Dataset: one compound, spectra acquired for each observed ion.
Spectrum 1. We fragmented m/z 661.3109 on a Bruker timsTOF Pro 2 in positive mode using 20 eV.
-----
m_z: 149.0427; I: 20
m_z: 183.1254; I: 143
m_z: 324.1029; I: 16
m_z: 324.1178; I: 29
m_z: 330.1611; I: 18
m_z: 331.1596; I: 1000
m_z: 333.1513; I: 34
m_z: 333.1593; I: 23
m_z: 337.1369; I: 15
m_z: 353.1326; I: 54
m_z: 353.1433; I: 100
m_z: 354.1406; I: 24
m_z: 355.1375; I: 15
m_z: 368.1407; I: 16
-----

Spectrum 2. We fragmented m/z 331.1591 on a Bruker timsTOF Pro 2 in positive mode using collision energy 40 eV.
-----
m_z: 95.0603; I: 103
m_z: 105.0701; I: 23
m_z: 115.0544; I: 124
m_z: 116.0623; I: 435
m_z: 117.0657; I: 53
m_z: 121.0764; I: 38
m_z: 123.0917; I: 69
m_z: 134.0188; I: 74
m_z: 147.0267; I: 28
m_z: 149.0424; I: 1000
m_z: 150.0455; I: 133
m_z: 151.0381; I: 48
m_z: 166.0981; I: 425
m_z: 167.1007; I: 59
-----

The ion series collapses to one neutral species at 330.1518 from 661.3109 as [2M+H]+; 330.1518 from 331.1591 as [M+H]+.
formula: C17H22N4OS
fragments: from the [2M+H]+ precursor, 331.1596 C17H23N4OS+; 183.1254 C8H15N4O+
smiles: Cc1[nH]ncc1CCCNC(=O)NC1CCSc2ccccc21
name: 1-(3,4-dihydro-2H-1-benzothiopyran-4-yl)-3-[3-(5-methyl-1H-pyrazol-4-yl)propyl]urea
